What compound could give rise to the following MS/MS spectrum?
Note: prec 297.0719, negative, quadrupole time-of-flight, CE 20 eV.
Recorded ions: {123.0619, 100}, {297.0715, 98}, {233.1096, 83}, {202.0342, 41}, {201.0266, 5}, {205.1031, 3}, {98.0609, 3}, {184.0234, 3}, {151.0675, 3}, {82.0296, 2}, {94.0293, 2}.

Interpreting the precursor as [M-H]- gives M = 297.0719 + 1.0073, i.e. 298.0792 Da.
Taking C13H15FN2O3S from the 52 candidates at 10 ppm (+1.5 ppm error, RDBE 7).
Fragment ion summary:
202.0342 C8H9FNO2S-, loss of C5H5NO
201.0266 C8H8FNO2S-, loss of C5H6NO
123.0619 C8H8F-, loss of C5H6N2O3S
98.0609 C5H8NO-, loss of C8H6FNO2S
Assigned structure Cc1cc(CNS(=O)(=O)Cc2nocc2C)ccc1F; molecular formula C13H15FN2O3S.
